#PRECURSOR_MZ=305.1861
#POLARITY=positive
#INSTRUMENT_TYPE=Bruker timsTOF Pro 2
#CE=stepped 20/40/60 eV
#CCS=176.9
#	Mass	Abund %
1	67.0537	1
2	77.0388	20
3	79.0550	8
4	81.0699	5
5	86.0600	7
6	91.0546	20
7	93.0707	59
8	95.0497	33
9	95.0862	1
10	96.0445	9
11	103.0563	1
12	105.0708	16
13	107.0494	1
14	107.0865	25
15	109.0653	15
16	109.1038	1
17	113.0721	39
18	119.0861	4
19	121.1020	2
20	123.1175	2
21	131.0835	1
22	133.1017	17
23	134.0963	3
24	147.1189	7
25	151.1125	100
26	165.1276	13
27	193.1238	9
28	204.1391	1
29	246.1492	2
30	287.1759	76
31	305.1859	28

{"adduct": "[M+H]+", "formula": "C17H24N2O3", "smiles": "o1nc(C)c(NC(=O)CC23CC4CC(CC(O)(C4)C2)C3)c1C", "name": "N-(3,5-dimethyl-1,2-oxazol-4-yl)-2-(3-hydroxyadamantan-1-yl)acetamide"}
